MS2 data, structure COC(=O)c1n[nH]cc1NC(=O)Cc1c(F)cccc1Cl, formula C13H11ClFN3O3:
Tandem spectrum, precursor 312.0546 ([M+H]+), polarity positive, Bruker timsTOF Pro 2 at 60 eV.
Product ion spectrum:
83.030; 21
107.030; 139 <C7H4F+>
108.038; 53
110.035; 437 <C4H4N3O+>
116.991; 51
143.006; 1000 <C7H5ClF+>
Collision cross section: 251.1
